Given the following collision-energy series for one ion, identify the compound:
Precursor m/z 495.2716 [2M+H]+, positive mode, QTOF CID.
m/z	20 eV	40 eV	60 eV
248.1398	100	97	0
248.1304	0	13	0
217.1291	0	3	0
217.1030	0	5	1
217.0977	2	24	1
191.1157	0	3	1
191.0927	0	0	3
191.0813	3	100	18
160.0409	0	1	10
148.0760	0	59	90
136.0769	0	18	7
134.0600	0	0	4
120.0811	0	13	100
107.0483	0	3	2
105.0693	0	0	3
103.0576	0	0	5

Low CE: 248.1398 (C13H18N3O2+) most intense. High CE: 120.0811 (C8H10N+) most intense.
{"fragments": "248.1398 C13H18N3O2+, 217.0977 C12H13N2O2+, 191.0813 C10H11N2O2+, 160.0409 C9H6NO2+, 148.0760 C9H10NO+, 136.0769 C8H10NO+, 120.0811 C8H10N+", "formula": "C13H17N3O2", "smiles": "C=CCNC(=O)NCc1ccc(C(=O)NC)cc1"}
